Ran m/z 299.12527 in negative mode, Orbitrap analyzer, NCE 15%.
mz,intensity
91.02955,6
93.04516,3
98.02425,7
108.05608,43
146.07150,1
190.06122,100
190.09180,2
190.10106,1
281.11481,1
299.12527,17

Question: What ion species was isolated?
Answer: [M-H]-
Question: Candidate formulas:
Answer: C12H26FO3PS (+0.4 ppm), C13H20N2O6 (+1.4 ppm), C14H16N6O2 (-3.1 ppm), C7H21FN8S2 (+3.6 ppm), C12H25ClO6 (-4.7 ppm); 20 CHNOPSFCl formulas within 5 ppm
Question: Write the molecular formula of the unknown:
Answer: C14H16N6O2
Question: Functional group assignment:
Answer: amide
Question: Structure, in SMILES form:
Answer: O=C(CCC(=O)NN=Cc1ccc[nH]1)NN=Cc1ccc[nH]1
